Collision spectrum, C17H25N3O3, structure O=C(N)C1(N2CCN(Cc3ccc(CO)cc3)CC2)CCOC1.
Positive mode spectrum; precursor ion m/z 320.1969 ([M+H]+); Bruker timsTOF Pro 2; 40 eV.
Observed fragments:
| m/z | rel. int. | ion |
|---|---|---|
| 121.065 | 999 | C8H9O+ |
| 93.071 | 535 | C7H9+ |
| 275.176 | 509 | C16H23N2O2+ |
| 154.111 | 451 | C8H14N2O+ |
| 91.055 | 284 | C7H7+ |
| 77.039 | 217 | C6H5+ |
| 153.103 | 109 | C8H13N2O+ |
| 84.068 | 83 | C4H8N2+ |
| 112.077 | 50 | C6H10NO+ |
CCS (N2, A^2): 176.2
